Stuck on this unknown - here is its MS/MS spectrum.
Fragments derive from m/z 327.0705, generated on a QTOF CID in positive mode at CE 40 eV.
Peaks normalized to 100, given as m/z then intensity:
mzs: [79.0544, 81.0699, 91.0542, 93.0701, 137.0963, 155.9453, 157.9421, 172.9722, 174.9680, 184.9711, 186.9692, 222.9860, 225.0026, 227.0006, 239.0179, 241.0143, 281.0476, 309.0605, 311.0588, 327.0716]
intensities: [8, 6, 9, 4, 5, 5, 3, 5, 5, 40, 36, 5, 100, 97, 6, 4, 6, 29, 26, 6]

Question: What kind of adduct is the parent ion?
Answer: [M+H]+
Question: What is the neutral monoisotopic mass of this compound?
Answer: 326.0630
Question: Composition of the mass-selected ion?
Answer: C14H20BrN2O2+
Question: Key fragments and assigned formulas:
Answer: 309.0605 C14H18BrN2O+, 225.0026 C9H10BrN2+, 184.9711 C6H6BrN2+
Question: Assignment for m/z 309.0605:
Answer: C14H18BrN2O+
Question: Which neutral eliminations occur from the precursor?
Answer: H2O (water) to 309.0605
Question: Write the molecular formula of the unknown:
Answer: C14H19BrN2O2
Question: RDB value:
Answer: 6
Question: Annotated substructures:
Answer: alcohol, aniline nitrogen, pyridine, pyrrolidine, aryl bromide
Question: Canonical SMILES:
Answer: OC1CCOCC1C1CCCN1c1ccc(Br)cn1
